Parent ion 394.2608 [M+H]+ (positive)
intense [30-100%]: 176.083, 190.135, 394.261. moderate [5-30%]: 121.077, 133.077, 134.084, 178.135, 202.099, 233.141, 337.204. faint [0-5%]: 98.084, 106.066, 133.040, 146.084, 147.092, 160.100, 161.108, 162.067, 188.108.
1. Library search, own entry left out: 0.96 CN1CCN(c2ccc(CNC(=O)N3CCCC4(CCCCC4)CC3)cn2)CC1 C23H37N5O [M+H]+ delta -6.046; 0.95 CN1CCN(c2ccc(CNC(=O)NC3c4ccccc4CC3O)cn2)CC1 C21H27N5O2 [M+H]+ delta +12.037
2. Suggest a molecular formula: C23H31N5O
3. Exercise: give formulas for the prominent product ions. 190.135 C11H16N3+, 178.135 C10H16N3+, 176.083 C9H10N3O+, 134.084 C8H10N2+, 133.077 C8H9N2+
4. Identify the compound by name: 3-benzyl-N-{[6-(4-methylpiperazin-1-yl)pyridin-3-yl]methyl}pyrrolidine-1-carboxamide
5. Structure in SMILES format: C(=O)(NCc1ccc(N2CCN(C)CC2)nc1)N1CCC(Cc2ccccc2)C1
6. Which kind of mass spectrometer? Bruker timsTOF Pro 2
7. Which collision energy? stepped 20/40/60 eV
8. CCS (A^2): 209.9
